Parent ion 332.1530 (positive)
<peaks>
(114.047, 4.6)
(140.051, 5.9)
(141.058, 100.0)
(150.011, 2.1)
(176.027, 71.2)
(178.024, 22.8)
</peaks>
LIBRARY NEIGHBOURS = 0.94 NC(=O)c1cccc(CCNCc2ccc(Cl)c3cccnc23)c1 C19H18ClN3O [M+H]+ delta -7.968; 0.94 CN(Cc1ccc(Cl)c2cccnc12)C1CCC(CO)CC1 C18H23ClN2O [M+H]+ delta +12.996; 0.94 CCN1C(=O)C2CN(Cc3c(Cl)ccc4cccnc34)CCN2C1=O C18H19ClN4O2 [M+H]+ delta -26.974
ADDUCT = [M+H]+
NEUTRAL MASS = 331.1451
FORMULA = C18H22ClN3O
SMILES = CC(=O)N1CCCC(CNCc2ccc(Cl)c3cccnc23)C1
INSTRUMENT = Bruker timsTOF Pro 2
COLLISION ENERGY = 60 eV
CCS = 178.3
